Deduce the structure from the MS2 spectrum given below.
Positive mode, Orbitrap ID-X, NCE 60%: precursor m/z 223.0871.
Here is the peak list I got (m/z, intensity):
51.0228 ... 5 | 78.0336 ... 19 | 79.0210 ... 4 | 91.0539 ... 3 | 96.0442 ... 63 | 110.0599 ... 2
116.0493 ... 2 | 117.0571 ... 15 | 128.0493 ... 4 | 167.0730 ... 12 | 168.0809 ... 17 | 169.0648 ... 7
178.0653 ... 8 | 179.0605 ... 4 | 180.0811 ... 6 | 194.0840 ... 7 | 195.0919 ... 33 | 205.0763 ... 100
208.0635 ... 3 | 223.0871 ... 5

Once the [M+H]+ adduct is accounted for, M = 223.0871 - 1.0073 = 222.0798 Da.
Of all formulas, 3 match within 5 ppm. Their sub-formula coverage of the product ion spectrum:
C6H12ClFN6 +1.0 ppm, 12%
C14H10N2O +2.3 ppm, 99%
C11H11FN2O2 -2.8 ppm, 36%
C14H10N2O was retained as the molecular formula: +2.3 ppm, RDBE 11, best fragment agreement.
Working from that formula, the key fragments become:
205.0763 C14H9N2+, loss of water (H2O)
195.0919 C13H11N2+, loss of carbon monoxide (CO)
178.0653 C13H8N+, loss of formamide (or NH3 + CO) (CH3NO)
117.0571 C8H7N+, loss of C6H4NO
78.0336 C5H4N+, loss of C9H7NO
Record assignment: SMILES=O=C1Nc2ccccc2C1=Cc1ccccn1; formula=C14H10N2O
What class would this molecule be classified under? Organoheterocyclic compounds > Indoles and derivatives > Indolines
